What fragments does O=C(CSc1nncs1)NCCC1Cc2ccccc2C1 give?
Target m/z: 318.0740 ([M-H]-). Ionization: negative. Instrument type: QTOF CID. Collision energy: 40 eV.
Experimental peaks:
84.9858, 9; 116.9585, 100; 185.1060, 25; 244.0886, 4
CCS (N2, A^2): 176.4
